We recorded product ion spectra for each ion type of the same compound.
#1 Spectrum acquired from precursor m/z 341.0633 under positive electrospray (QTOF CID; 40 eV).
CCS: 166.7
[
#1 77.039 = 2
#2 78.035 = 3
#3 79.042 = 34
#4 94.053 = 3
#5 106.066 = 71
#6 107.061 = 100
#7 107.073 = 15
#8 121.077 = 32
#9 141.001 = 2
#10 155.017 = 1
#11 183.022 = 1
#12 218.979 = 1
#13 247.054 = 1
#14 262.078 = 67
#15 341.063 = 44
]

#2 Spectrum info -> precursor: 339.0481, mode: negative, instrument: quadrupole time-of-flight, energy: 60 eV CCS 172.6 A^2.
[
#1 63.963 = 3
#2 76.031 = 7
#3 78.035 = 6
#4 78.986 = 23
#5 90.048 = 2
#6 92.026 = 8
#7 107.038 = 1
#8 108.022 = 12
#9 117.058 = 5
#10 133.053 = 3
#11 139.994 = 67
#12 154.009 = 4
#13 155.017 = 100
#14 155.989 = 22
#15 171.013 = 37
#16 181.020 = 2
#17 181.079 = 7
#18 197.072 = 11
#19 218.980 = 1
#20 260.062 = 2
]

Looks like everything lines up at 340.0560 from 341.0633 as [M+H]+, 340.0554 from 339.0481 as [M-H]- neutral.
FORMULA	C14H16N2O4S2
FRAGMENTS	from the [M+H]+ precursor, 262.078 C13H14N2O2S+, 121.077 C7H9N2+, 107.061 C6H7N2+, 106.066 C7H8N+, 79.042 C5H5N+
SMILES	CC(NS(=O)(=O)c1ccc(S(C)(=O)=O)cc1)c1cccnc1
